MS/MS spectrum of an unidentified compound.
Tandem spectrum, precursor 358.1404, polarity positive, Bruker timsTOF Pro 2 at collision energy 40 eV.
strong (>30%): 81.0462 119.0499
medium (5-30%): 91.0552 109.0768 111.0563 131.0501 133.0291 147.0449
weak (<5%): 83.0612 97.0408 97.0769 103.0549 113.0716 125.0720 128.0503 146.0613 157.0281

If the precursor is [M+H]+, then M = 358.1404 - 1.0073 = 357.1331 Da.
75 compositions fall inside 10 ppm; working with C18H19N3O5 (+1.8 ppm; RDBE 11).
Taking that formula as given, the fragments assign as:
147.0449 C9H7O2+, loss of C9H13N3O3
133.0291 C8H5O2+, loss of C10H15N3O3
131.0501 C9H7O+, loss of C9H13N3O4
119.0499 C8H7O+, loss of C10H13N3O4
111.0563 C5H7N2O+, loss of C13H13NO4
109.0768 C6H9N2+, loss of C12H11NO5
91.0552 C7H7+, loss of C11H13N3O5; benzyl/tropylium
81.0462 C4H5N2+, loss of C14H15NO5
Pieces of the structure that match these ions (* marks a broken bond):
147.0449 *C1Cc2ccccc2C(=O)O1
133.0291 *Cc1ccccc1C(=O)O*
119.0499 *Cc1ccccc1C(*)=O
111.0563 *Cc1nc(CC)no1
Annotation: CCc1noc(COC2CN(C(=O)C3Cc4ccccc4C(=O)O3)C2)n1, C18H19N3O5
